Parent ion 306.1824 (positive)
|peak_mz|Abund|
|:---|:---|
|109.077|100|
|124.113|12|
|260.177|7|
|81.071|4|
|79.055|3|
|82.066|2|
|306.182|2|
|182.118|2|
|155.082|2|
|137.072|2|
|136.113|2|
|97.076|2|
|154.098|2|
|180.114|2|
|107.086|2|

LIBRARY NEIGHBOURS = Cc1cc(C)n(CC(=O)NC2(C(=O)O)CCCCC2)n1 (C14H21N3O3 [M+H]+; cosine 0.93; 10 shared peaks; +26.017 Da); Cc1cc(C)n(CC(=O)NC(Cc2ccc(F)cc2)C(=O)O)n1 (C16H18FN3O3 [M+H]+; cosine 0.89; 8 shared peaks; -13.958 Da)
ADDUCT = [M+H]+
CANDIDATE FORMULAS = C15H28ClNO3 (-2.1 ppm), C16H23N3O3 (+3.9 ppm), C16H26ClF2N (+9.6 ppm); 17 CHNOPSFCl formulas within 10 ppm
FORMULA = C16H23N3O3
SMILES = Cc1cc(C)n(CC(=O)N2C(C(=O)O)CC3CCCCC32)n1
INSTRUMENT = Bruker timsTOF Pro 2
COLLISION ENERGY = 40 eV
CCS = 170.4
